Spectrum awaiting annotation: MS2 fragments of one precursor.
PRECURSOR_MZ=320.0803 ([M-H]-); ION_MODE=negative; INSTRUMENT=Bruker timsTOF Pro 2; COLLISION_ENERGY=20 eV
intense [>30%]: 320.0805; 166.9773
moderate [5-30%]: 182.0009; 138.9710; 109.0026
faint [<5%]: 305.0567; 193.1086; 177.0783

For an [M-H]- ion, the uncharged species has mass 320.0803 + 1.0073 = 321.0876 Da.
Of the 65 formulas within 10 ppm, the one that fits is C11H14F3N5OS (+1.4 ppm, RDBE 6).
Product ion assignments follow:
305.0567 C10H10F3N5OS-, loss of a methyl radical (CH3)
182.0009 C4H3F3N3S-, loss of C7H10N2O
Likely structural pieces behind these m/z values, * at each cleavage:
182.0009 *CNc1nnc(C(F)(F)F)s1
Final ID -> CCc1nn(C)c(OC)c1CNc1nnc(C(F)(F)F)s1 | C11H14F3N5OS
